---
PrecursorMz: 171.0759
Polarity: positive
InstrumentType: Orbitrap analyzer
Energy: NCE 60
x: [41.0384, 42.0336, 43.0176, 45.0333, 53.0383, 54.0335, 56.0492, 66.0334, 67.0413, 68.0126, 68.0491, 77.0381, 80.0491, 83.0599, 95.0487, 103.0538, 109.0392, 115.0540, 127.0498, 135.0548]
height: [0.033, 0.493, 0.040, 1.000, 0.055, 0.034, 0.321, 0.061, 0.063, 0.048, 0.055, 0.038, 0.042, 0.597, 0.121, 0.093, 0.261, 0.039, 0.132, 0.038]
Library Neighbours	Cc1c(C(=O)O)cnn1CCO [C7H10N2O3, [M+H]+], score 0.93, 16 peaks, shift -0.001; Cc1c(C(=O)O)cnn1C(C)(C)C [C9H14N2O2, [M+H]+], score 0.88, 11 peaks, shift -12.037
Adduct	[M+H]+
Formula	C7H10N2O3
Precursor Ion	C7H11N2O3+
